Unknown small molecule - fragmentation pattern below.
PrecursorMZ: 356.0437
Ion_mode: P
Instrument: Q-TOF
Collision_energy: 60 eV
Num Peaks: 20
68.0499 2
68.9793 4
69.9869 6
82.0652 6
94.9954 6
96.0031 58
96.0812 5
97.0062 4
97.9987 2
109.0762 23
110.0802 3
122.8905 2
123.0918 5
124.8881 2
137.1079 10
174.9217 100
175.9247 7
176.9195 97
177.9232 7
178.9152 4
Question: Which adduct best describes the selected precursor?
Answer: [M+H]+
Question: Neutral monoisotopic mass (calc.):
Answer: 355.0354
Question: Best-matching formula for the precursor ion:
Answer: C14H19BrN3OS+
Question: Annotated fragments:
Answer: 174.9217 C5H4BrS+; 137.1079 C8H13N2+; 109.0762 C6H9N2+; 96.0031 C5H4S+; 94.9954 C5H3S+
Question: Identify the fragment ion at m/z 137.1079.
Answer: C8H13N2+
Question: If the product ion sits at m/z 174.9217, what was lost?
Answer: C9H15N3O
Question: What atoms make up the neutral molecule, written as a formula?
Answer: C14H18BrN3OS
Question: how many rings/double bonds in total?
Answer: 7
Question: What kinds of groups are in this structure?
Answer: amide, thiophene, pyrazole, aryl bromide
Question: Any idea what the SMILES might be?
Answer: CCn1nc(C)c(CC(=O)NCc2cc(Br)cs2)c1C
